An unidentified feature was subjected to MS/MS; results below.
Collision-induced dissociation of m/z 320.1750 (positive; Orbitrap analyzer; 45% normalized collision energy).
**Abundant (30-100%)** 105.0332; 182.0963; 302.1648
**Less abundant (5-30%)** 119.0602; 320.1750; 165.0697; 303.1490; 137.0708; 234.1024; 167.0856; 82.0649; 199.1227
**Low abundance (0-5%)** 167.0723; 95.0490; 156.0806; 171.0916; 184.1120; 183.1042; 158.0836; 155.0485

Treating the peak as [M+H]+ leaves a neutral of 320.1750 - 1.0073 = 319.1677 Da.
Got 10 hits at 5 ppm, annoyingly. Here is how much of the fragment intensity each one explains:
C12H25N5O3S -0.3 ppm, 25%
C10H19F2N9O -1.1 ppm, 97%
C20H21N3O -2.3 ppm, 98%
C13H18FN9 +2.5 ppm, 43%
C12H23ClFN7 -3.2 ppm, 24%
Candidate C20H21N3O preferred (-2.3 ppm, RDBE 12); candidates such as C10H19F2N9O achieve the same coverage only with more heteroatom kinds.
MS2 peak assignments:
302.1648 C20H20N3+, loss of water (H2O)
182.0963 C13H12N+, loss of C7H10N2O
165.0697 C13H9+, loss of C7H13N3O
119.0602 C7H7N2+, loss of C13H15NO
105.0332 C7H5O+, loss of C13H17N3; benzoyl
Identified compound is 5-bromo-N'-[3,4-dihydrospiro(isoquinoline-3,1'-cyclopentane)-1-yl]benzohydrazide; C20H21N3O; O=C(NNC1=NC2(CCCC2)Cc2ccccc21)c1ccccc1
Similar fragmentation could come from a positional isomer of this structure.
